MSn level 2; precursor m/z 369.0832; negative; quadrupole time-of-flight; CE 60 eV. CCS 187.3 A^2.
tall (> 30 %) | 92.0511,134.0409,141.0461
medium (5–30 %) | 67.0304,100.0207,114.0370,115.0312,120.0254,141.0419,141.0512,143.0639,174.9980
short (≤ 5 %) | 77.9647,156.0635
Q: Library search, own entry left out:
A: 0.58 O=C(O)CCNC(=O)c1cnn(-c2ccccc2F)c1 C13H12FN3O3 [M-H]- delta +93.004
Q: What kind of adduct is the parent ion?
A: [M-H]-
Q: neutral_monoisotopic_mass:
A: 370.0900
Q: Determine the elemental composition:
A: C18H15FN4O2S
Q: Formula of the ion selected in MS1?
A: C18H14FN4O2S-
Q: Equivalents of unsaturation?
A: 13
Q: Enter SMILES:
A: N#Cc1ccc(CS(=O)(=O)NCc2ccccc2-n2ccnc2)c(F)c1
